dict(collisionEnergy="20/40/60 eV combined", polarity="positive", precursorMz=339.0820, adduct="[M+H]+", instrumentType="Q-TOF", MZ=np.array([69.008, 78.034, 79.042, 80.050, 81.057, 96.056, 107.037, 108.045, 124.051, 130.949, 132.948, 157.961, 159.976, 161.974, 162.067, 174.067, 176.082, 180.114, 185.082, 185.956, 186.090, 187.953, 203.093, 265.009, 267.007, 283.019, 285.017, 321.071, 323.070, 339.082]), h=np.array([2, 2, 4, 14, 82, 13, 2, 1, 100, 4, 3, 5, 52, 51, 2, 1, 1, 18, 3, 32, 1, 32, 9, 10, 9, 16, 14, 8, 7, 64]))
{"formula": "C14H19BrN4O", "smiles": "c1c(Br)cc(C(=O)Nc2cc(C)n(C(C)CC)n2)n1C"}
